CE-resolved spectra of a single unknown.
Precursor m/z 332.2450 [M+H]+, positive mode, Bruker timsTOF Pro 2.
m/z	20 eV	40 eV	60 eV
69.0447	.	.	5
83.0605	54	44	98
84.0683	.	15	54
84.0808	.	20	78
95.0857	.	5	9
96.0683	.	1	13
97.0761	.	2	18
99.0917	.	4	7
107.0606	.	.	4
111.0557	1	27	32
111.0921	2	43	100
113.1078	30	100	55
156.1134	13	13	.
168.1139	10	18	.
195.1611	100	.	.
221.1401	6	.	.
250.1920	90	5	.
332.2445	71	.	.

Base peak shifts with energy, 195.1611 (C10H19N4+) first, then 111.0921 (C6H11N2+) at the top of the ramp.
fragments	250.1920 C14H24N3O+, 195.1611 C10H19N4+, 168.1139 C8H14N3O+, 156.1134 C7H14N3O+, 113.1078 C6H13N2+, 111.0921 C6H11N2+, 111.0557 C5H7N2O+, 97.0761 C5H9N2+
formula	C18H29N5O
smiles	CCN1CCN(C(=O)NCCC2=CCCC2)CC1c1nccn1C
